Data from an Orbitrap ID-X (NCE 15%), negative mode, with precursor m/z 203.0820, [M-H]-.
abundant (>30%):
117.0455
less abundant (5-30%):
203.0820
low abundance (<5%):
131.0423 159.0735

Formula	C11H12N2O2
Fragments	117.0455 C7H5N2-
Groups	carboxylic acid, benzene ring, imidazole
Smiles	CC(Cn1cnc2ccccc21)C(=O)O
